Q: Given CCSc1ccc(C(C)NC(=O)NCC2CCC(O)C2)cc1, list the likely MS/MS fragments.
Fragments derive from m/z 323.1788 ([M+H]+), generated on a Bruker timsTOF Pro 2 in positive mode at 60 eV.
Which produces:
135.027 (1000)
104.062 (691)
103.055 (545)
137.042 (524)
109.011 (367)
91.054 (320)
165.073 (229)
81.070 (190)
77.039 (142)
79.054 (108)
78.046 (96)
117.070 (36)
102.047 (32)
134.019 (27)
